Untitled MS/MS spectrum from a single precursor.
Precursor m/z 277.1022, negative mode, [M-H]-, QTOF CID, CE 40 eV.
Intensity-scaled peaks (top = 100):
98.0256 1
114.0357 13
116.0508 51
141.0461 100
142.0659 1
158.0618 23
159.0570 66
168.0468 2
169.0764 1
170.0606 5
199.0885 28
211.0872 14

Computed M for [M-H]-: 277.1022 + 1.0073 = 278.1095
Taking C14H18N2O2S from the 27 candidates at 10 ppm (+2.1 ppm error, RDBE 7).
Product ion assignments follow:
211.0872 C13H11N2O-, loss of CH6OS
199.0885 C12H11N2O-, loss of C2H6OS
159.0570 C9H7N2O-, loss of C5H10OS
158.0618 C10H8NO-, loss of C4H9NOS
141.0461 C9H5N2-, loss of C5H12O2S
116.0508 C8H6N-, loss of C6H11NO2S
114.0357 C8H4N-, loss of C6H13NO2S
Matched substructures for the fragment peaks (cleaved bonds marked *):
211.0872 *CC(*)C(C)NC(=O)c1cccc2cc[nH]c12
199.0885 *C(*)C(C)NC(=O)c1cccc2cc[nH]c12
159.0570 *NC(=O)c1cccc2cc[nH]c12
116.0508 *c1cccc2cc[nH]c12
Identified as CSC(CO)C(C)NC(=O)c1cccc2cc[nH]c12 (molecular formula C14H18N2O2S).
